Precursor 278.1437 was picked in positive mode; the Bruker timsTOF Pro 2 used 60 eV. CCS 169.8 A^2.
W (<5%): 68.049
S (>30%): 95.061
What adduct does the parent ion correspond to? [M+H]+. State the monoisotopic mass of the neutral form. 277.1361. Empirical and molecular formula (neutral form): C13H19N5S. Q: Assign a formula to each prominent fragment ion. 95.061 C5H7N2+. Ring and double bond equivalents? 7. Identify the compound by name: 5-(cyclopentylmethyl)-N-[(1-methyl-1H-pyrazol-4-yl)methyl]-1,3,4-thiadiazol-2-amine. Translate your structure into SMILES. C1CCCC1Cc1nnc(NCc2cnn(C)c2)s1.
